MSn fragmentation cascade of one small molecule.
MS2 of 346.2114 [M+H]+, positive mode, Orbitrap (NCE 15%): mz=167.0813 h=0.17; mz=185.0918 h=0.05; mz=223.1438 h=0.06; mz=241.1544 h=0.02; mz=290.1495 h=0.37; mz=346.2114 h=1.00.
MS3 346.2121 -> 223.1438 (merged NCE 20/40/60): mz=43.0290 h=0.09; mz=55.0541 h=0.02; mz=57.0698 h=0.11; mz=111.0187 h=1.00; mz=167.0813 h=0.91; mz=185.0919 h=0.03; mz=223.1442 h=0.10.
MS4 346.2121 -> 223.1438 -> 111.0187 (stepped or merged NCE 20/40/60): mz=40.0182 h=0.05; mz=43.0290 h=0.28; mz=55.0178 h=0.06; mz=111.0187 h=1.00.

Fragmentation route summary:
C19H28N3O3+ -(C7H9NO)-> C12H19N2O2+
{"formula": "C19H27N3O3", "smiles": "CC(C)COc1nn(CC(C)C)cc1C(=O)Nc1cccc(OC)c1"}
